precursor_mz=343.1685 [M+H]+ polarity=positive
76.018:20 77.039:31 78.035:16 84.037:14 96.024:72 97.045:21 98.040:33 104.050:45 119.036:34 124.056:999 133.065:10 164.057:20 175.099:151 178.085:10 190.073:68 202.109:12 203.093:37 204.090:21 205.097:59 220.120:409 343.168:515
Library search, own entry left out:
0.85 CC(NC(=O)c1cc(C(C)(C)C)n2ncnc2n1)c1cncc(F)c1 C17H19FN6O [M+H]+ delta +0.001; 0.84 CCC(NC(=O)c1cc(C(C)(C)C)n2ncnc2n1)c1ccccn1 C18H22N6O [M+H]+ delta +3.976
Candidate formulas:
C9H21ClF2N10 (+1.5 ppm), C17H19FN6O (+2.3 ppm), C14H23FN6OS (-7.6 ppm); 54 CHNOPSFCl formulas within 10 ppm
Empirical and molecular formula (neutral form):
C17H19FN6O
Annotate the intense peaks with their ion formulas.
220.120 C10H14N5O+, 205.097 C9H11N5O+, 190.073 C8H8N5O+, 124.056 C7H7FN+, 96.024 C5H3FN+
Neutral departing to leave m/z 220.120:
C7H6FN
Suggested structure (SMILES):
CC(NC(=O)c1cc(C(C)(C)C)n2ncnc2n1)c1ncccc1F
Identify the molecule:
7-tert-butyl-N-[1-(3-fluoropyridin-2-yl)ethyl]-[1,2,4]triazolo[1,5-a]pyrimidine-5-carboxamide
MS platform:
Bruker timsTOF Pro 2
Which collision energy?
stepped 20/40/60 eV
CCS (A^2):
188.1
